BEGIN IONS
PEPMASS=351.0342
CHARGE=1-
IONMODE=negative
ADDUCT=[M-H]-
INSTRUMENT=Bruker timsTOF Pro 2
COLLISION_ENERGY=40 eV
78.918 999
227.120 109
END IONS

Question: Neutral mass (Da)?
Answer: 352.0423
Question: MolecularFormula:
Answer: C15H17BrN2O3
Question: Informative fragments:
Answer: 78.918 = bromide
Question: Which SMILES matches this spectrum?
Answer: O=C(O)C1CC2CCCCC2N1C(=O)c1ccc(Br)cn1
